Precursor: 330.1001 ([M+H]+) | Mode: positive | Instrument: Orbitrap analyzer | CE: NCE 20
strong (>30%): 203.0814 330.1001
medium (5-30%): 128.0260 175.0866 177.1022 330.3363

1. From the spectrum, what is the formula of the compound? C17H16ClN3O2
2. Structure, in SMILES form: C1CCN(c2ccc(NC(=O)Nc3ccc(Cl)cc3)cc2)C1=O
